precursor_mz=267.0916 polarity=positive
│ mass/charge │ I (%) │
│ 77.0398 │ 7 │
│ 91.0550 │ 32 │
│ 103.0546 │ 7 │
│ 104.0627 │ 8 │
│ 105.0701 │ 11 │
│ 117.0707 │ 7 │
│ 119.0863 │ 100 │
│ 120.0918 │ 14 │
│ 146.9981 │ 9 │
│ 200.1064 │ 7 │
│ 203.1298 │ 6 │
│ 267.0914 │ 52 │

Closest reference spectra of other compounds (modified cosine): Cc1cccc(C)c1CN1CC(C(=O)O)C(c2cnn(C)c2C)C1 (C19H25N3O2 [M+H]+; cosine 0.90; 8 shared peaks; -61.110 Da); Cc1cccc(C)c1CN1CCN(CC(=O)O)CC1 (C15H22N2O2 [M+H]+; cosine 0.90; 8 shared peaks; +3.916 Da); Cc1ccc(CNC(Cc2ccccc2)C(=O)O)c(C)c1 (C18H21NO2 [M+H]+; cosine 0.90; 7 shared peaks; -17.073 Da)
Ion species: [M+H]+
Formula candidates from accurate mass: C11H20ClO3P (+1.7 ppm), C11H14N4O2S (+2.2 ppm), C8H12F2N4O4 (+6.2 ppm), C6H14F4N4OS (+7.1 ppm), C13H12F2N2O2 (-8.9 ppm); 24 CHNOPSFCl formulas within 10 ppm
What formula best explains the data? C11H14N4O2S
Name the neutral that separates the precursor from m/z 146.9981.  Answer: C9H12
Compute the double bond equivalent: 7
Tentative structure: c1(C)cc(C)c(S(=O)(=O)Nc2ncn[nH]2)c(C)c1
Instrument: Bruker timsTOF Pro 2
Energy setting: 20/40/60 eV combined
Collision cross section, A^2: 160.7
